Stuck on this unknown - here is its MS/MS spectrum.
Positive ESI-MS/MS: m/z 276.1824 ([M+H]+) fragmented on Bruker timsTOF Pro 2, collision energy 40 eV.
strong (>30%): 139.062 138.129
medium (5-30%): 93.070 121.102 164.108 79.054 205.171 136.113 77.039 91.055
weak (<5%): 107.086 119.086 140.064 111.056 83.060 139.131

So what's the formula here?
C14H21N5O
Structure, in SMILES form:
C1C2CCC1C1CN(C(=O)Nc3nnn(C)c3C)CC21
Name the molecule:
N-(1,5-dimethyl-1H-1,2,3-triazol-4-yl)-4-azatricyclo[5.2.1.0,2,6]decane-4-carboxamide
